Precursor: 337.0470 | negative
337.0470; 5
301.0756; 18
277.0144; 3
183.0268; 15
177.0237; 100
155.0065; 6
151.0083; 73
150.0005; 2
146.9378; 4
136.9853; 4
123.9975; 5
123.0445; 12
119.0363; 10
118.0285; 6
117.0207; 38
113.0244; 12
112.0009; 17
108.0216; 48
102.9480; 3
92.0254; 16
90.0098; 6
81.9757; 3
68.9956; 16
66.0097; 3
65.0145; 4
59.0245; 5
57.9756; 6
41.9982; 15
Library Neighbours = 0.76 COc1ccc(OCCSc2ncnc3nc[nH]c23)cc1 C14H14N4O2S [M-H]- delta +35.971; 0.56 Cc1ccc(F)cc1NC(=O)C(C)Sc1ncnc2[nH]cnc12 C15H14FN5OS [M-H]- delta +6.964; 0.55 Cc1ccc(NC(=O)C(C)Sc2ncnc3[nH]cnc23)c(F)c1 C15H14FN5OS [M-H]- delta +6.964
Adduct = [M-H]-
Neutral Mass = 338.0548
Formula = C12H13F3N2O4S
Diagnostic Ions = 41.9982 = cyanate
Rdbe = 6
Smiles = CCOC(=O)C1C(c2cccs2)NC(=O)NC1(O)C(F)(F)F
Instrument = Orbitrap ID-X, MSn scans merged into one pseudo-MS2
Collision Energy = merged NCE 20/30/40/60
